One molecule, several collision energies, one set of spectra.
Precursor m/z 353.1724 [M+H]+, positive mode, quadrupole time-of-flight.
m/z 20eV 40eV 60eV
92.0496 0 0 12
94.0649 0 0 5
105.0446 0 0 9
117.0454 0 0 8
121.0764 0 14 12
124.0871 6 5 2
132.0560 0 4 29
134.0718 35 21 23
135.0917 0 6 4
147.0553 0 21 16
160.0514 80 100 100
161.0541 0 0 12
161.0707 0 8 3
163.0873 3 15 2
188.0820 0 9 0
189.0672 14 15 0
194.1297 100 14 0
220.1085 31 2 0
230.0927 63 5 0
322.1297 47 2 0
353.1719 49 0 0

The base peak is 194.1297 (C10H16N3O+) when the collision energy is low and 160.0514 (C8H6N3O+) when it is high.
1. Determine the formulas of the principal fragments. 322.1297 C17H16N5O2+, 230.0927 C12H12N3O2+, 220.1085 C11H14N3O2+, 194.1297 C10H16N3O+, 189.0672 C10H9N2O2+, 163.0873 C9H11N2O+, 160.0514 C8H6N3O+, 147.0553 C8H7N2O+
2. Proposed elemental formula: C18H20N6O2
3. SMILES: C1(C(=O)Nc2nc3ccccc3[nH]2)CCC(=O)N(C)C1c1ccnn1C
